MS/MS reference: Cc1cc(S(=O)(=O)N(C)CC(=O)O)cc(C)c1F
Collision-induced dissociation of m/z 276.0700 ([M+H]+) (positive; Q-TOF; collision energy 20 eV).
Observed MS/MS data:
LARGE	123.0608 [C8H8F+] / 187.0226 [C8H8FO2S+] / 230.0653 [C10H13FNO2S+]
MEDIUM	151.0675
SMALL	103.0546 [C8H7+] / 141.0723
Ion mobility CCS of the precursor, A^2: 169.4
